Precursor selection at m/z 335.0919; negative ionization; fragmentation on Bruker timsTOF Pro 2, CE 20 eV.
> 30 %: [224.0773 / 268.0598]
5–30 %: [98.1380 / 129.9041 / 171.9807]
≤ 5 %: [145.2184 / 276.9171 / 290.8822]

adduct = [M-H]-
candidate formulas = C15H17ClN4O3 (+0.8 ppm), C18H18F2O2S (-1.1 ppm), C10H19F3N2O5S (+7.4 ppm), C18H13FN4O2 (-9.2 ppm); 91 CHNOPSFCl formulas within 10 ppm
formula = C15H17ClN4O3
rdbe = 9
smiles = Cc1nonc1CNC(=O)N1CCOC(c2ccccc2Cl)C1
